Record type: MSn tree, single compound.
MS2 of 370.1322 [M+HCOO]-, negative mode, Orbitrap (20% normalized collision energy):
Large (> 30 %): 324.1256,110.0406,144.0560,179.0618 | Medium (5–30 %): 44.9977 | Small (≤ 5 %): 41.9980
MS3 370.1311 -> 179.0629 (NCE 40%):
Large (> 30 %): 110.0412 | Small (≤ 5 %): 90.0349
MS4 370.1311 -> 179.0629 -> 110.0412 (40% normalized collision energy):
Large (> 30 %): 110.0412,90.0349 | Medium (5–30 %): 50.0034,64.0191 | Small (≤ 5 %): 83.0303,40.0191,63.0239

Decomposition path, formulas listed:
C18H17FN5O3- -(C9H9N3O2)-> C9H8FN2O- -(C3H3NO)-> C6H5FN-
Based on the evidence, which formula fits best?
C17H16FN5O
SMILES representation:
O=C(NCCn1ccc(-c2ccccn2)n1)Nc1ccc(F)cc1
